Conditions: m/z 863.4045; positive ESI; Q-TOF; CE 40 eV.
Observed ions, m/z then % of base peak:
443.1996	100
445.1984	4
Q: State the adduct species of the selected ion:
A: [2M+Na]+
Q: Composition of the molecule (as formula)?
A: C22H32N2O4S
